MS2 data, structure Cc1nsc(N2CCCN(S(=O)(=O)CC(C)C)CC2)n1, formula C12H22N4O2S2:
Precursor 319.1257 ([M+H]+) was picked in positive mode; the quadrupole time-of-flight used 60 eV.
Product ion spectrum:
big peaks (> 30 %)	68.050 [C4H6N+]; 82.065 [C5H8N+]; 101.017 [C3H5N2S+]; 113.018 [C4H5N2S+]; 128.029 [C4H6N3S+]; 142.044 [C5H8N3S+]
mid-size peaks (5–30 %)	69.045; 74.006 [C2H4NS+]; 83.061; 88.022 [C3H6NS+]; 89.017; 102.038 [C4H8NS+]; 103.032; 110.072; 114.026 [C4H6N2S+]; 115.033 [C4H7N2S+]; 116.028 [C3H6N3S+]; 127.033 [C5H7N2S+]; 141.049 [C6H9N2S+]; 156.061 [C6H10N3S+]
